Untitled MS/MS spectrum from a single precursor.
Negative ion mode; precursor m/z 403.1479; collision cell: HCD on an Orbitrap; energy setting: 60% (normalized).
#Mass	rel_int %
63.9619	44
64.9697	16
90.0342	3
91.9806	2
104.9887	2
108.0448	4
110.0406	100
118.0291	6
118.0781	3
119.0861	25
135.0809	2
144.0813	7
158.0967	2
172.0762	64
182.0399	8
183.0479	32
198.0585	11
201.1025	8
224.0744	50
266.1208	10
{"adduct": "[M-H]-", "neutral_mass": "404.1570", "precursor_ion": "C21H24FN2O3S-", "formula": "C21H25FN2O3S", "rdbe": "10", "groups": "amide, sulfonamide, benzene ring, piperidine, aryl fluoride", "smiles": "c1(S(=O)(=O)N2CCCC(C(=O)Nc3ccccc3F)C2)c(C)cc(C)cc1C"}
